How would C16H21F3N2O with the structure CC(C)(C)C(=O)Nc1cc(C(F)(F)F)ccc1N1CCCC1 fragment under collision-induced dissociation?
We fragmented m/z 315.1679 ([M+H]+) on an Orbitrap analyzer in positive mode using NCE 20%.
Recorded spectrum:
**M [5 to 30%]** 57.0695 [C4H9+] 297.1573 [C16H20F3N2+]
**S [over 30%]** 315.1678 [C16H22F3N2O+]
